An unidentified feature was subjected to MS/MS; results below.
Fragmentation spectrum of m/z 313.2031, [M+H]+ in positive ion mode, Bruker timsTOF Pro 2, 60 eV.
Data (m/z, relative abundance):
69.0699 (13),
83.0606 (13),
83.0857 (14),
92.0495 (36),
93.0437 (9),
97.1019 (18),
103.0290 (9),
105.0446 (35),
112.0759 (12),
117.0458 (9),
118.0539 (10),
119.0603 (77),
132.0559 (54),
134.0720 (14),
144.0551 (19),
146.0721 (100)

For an [M+H]+ ion, the uncharged species has mass 313.2031 - 1.0073 = 312.1958 Da.
The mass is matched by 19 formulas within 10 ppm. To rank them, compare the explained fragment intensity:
C18H24N4O +2.6 ppm, 100%
C11H21FN10 +7.5 ppm, 96%
C16H29N2O2P -2.7 ppm, 91%
Consensus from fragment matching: C18H24N4O (+2.6 ppm error, RDBE 9).
The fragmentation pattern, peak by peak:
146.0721 C8H8N3+, loss of C10H17NO
144.0551 C8H6N3+, loss of C10H19NO
132.0559 C7H6N3+, loss of C11H19NO
119.0603 C7H7N2+, loss of C11H18N2O
105.0446 C6H5N2+, loss of C12H20N2O
97.1019 C7H13+, loss of C11H12N4O
92.0495 C6H6N+, loss of C12H19N3O
Fragmentation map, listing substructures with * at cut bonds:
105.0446 *c1ccc(C#N)nc1
97.1019 *CC1CCCCC1
Record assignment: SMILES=N#Cc1ccc(N2CCN(C(=O)CC3CCCCC3)CC2)cn1; formula=C18H24N4O
